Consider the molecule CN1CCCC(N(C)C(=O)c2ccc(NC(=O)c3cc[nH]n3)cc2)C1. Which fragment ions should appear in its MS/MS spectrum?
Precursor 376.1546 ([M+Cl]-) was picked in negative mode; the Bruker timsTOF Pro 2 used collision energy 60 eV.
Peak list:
30-100%	246.1611, 270.1610
5-30%	115.0431, 120.0449, 148.0607, 148.0664, 183.0562
